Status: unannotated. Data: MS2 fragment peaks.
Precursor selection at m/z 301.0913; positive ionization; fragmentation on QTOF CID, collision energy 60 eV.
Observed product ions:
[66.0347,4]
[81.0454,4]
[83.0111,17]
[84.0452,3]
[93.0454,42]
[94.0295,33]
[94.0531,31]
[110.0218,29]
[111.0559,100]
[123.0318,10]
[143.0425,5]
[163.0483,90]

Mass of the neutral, [M+H]+ basis: 301.0913 - 1.0073 = 300.0840 Da
47 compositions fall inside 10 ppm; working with C12H11F3N4O2 (+2.0 ppm; RDBE 8).
The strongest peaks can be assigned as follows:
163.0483 C6H6F3N2+, loss of C6H6N2O2
94.0531 C5H6N2+, loss of C7H6F3N2O2
83.0111 C2H2F3+, loss of C10H10N4O2
Each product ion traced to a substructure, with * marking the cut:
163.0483 *Cc1ccn(CC(F)(F)F)n1
94.0531 *Cc1ccn(C*)n1
83.0111 *CC(F)(F)F
Verdict: C(n1ccc(CC(=O)Nc2ncccc2O)n1)C(F)(F)F (formula C12H11F3N4O2).
